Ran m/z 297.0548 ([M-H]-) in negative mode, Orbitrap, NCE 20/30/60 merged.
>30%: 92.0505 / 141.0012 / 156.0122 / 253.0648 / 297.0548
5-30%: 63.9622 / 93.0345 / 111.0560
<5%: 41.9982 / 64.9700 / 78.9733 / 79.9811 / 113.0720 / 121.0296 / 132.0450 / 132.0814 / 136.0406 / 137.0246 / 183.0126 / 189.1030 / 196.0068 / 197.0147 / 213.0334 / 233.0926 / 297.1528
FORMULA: C12H14N2O5S
SMILES: O=C(CNS(=O)(=O)c1ccc(C(=O)O)cc1)NC1CC1
NAME: 4-{[(cyclopropylcarbamoyl)methyl]sulfamoyl}benzoic acid
